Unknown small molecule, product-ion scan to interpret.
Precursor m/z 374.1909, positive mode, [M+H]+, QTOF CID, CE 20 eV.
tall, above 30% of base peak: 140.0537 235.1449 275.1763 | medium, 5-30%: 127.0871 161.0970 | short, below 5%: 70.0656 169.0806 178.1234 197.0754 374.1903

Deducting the [M+H]+ adduct from the precursor gives 374.1909 - 1.0073 = 373.1836 Da.
67 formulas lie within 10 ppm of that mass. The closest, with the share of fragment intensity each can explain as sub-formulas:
C17H28FN3O3S +0.2 ppm, 100%
C11H29FN7O2PS +3.0 ppm, 96%
C20H27N3O2S +3.3 ppm, 100%
C10H25F2N9O2S +4.4 ppm, 99%
Tied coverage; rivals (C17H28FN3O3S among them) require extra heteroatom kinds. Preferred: C20H27N3O2S, +3.3 ppm, RDBE 9.
MS2 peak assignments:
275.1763 C16H23N2O2+, loss of C4H5NS
235.1449 C13H19N2O2+, loss of C7H9NS
161.0970 C11H13O+, loss of C9H15N3OS
140.0537 C7H10NS+, loss of C13H18N2O2
127.0871 C6H11N2O+, loss of C14H17NOS
This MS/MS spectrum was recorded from COc1ccc(C2CCCN2C(=O)CNC(C)(C)c2ncc(C)s2)cc1, which has the formula C20H27N3O2S.
Stereo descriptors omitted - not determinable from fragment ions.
